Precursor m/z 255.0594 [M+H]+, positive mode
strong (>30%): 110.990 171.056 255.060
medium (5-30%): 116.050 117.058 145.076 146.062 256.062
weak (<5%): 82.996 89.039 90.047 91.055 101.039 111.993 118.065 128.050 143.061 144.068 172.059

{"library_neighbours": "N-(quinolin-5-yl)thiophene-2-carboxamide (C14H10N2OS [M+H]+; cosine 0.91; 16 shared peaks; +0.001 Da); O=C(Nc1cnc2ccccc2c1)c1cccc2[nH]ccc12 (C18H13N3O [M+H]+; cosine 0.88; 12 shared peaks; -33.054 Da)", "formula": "C14H10N2OS", "name": "N-(quinolin-3-yl)thiophene-2-carboxamide", "smiles": "O=C(Nc1cnc2ccccc2c1)c1cccs1", "instrument": "Bruker timsTOF Pro 2", "collision_energy": "stepped 20/40/60 eV", "ccs": "157.8"}
